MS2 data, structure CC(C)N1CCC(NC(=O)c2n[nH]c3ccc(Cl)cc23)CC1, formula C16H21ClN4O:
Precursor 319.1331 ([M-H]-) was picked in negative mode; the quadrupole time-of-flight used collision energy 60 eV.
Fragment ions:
# major
151.0068 [C7H4ClN2-] 115.0301 [C7H3N2-]
# moderate
220.0293 [C10H7ClN3O-]
# minor
88.0193
